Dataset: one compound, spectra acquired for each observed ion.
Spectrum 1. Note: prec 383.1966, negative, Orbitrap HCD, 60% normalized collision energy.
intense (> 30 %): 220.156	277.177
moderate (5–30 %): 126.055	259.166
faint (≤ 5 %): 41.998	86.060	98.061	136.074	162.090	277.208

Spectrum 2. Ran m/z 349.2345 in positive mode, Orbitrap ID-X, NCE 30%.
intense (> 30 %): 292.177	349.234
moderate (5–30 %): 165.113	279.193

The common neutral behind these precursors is 348.2272 from 383.1966 as [M+Cl]-; 348.2272 from 349.2345 as [M+H]+.
Based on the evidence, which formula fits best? C17H28N6O2
Note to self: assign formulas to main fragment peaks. from the [M+Cl]- precursor, 277.177 C13H21N6O-; 259.166 C13H19N6-; 220.156 C11H18N5-; 86.060 C4H8NO-
Assigned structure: CCCC(=O)NCC(=O)Nc1c(C)nc(N2CCN(C)CC2)nc1C
